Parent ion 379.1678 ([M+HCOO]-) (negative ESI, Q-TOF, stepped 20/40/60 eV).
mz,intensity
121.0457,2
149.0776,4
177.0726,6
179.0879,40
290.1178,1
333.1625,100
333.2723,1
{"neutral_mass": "334.1693", "precursor_ion": "C19H24FN2O5-", "fragments": "333.1625 C18H22FN2O3-, 179.0879 C11H12FO-, 177.0726 C11H10FO-, 149.0776 C10H10F-", "neutral_losses": "CH2O2 (formic acid from the adduct) to 333.1625", "formula": "C18H23FN2O3", "rdbe": "8", "groups": "amide, lactam, benzene ring, aryl fluoride", "smiles": "CN1CC(C(=O)NCC2(c3cccc(F)c3)CCOCC2)CC1=O"}
